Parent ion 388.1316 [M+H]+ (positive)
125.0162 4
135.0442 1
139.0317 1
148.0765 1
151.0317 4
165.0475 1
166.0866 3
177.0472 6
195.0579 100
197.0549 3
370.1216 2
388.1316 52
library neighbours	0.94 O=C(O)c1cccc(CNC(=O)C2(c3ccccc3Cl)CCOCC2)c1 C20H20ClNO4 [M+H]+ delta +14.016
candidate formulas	C21H22ClNO4 (+1.5 ppm), C12H18FN9O3S (+1.5 ppm), C15H23ClN5O3P (+4.2 ppm), C10H22ClN7O7 (-6.7 ppm), C13H23ClFN3O7 (+9.0 ppm); 126 CHNOPSFCl formulas within 10 ppm
formula	C21H22ClNO4
fragments	195.0579 C11H12ClO+, 177.0472 C11H10Cl+, 151.0317 C9H8Cl+, 125.0162 C7H6Cl+
smiles	CN(Cc1ccc(C(=O)O)cc1)C(=O)C1(c2ccccc2Cl)CCOCC1
instrument	Bruker timsTOF Pro 2
collision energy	20 eV
ccs	186.5
